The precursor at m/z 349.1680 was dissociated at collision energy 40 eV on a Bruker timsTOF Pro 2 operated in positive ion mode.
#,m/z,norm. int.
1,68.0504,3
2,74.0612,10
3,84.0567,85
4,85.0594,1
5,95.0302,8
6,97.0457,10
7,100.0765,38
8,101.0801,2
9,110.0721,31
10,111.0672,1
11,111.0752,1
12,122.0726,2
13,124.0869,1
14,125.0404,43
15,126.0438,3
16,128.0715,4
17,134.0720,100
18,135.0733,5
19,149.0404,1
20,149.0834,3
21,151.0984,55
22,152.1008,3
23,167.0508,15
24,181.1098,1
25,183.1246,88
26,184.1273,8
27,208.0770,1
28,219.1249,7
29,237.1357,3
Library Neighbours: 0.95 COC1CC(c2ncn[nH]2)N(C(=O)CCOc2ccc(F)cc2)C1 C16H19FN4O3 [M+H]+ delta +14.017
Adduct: [M+H]+
Formula: C17H21FN4O3
Fragments: 167.0508 C9H8FO2+, 128.0715 C6H10NO2+, 125.0404 C7H6FO+, 100.0765 C5H10NO+, 97.0457 C6H6F+, 95.0302 C6H4F+, 84.0567 C3H6N3+, 74.0612 C3H8NO+
Smiles: COC1CC(c2nc(C)n[nH]2)N(C(=O)CCOc2ccc(F)cc2)C1
